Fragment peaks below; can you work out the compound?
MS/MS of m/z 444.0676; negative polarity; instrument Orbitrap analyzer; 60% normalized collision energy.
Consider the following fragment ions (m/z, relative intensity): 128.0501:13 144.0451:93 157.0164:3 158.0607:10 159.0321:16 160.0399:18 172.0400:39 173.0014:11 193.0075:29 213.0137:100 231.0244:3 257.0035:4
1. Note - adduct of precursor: [M-H]-
2. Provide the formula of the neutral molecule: C20H13F6NO4
3. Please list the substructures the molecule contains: carboxylic acid, methoxy, nitrile, benzene ring, trifluoromethyl
4. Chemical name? PROTAC ERRalpha ligand 2
5. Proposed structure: COc1cc(C=C(C#N)C(=O)O)ccc1OCc1ccc(C(F)(F)F)cc1C(F)(F)F
